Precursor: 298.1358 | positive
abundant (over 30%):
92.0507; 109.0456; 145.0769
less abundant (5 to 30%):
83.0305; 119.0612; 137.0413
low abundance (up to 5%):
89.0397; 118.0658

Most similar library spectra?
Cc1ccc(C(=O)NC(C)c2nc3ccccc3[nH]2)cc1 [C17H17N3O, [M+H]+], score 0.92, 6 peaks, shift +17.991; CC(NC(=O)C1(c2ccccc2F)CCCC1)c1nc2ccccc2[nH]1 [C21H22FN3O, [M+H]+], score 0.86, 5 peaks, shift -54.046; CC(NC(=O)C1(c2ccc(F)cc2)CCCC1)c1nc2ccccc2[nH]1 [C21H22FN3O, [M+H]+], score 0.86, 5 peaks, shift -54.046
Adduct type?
[M+H]+
What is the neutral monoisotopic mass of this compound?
297.1277
Best-fit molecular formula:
C17H16FN3O
Composition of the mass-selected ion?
C17H17FN3O+
Determine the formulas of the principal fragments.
137.0413 C8H6FO+; 109.0456 C7H6F+
List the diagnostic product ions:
109.0456 = fluorobenzyl
Sum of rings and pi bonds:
11
Can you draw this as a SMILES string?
Cc1ccc(F)cc1C(=O)NCCc1nc2ccccc2[nH]1
Instrument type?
Bruker timsTOF Pro 2
Collision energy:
60 eV
Collision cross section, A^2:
171.5
